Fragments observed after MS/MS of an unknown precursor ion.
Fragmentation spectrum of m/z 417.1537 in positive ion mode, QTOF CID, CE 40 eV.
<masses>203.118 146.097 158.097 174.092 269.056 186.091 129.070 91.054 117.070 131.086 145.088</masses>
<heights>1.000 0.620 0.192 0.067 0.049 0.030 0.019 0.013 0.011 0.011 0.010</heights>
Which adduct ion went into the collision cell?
[M+H]+
What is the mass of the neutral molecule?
416.1460
Write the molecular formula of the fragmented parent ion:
C21H20F3N4O2+
Q: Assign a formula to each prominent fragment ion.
186.091 C12H12NO+, 174.092 C11H12NO+, 158.097 C11H12N+, 146.097 C10H12N+
Which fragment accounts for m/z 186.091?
C12H12NO+
What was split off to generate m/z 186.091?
C9H8F3N3O
Best-fit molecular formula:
C21H19F3N4O2
Sum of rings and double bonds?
13
Functional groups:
amide; tertiary amine; benzene ring; pyrrolidine; trifluoromethyl
Annotation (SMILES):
NC(=O)C1(c2ccccc2)CCN(Cc2nc(-c3cccc(C(F)(F)F)c3)no2)C1
